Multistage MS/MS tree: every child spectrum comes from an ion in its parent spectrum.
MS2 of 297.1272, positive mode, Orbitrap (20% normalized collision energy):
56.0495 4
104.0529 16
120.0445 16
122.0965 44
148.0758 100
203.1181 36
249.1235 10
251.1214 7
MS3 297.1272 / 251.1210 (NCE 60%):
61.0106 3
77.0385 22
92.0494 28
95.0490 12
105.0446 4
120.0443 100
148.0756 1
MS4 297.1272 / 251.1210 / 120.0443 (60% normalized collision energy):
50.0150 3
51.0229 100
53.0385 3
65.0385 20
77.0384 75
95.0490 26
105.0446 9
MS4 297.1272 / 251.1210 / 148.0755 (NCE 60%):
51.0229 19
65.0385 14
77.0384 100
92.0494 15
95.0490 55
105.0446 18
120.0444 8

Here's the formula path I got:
C14H21N2O3S+, minus CH2O2 gives C13H19N2OS+, minus C6H13NS gives C7H6NO+
C14H21N2O3S+, minus CH2O2 gives C13H19N2OS+, minus C4H9NS gives C9H10NO+
In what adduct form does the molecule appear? [M+H]+. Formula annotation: C14H20N2O3S. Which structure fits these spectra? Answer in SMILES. CCN(C(=O)NC(CCSC)C(=O)O)c1ccccc1.
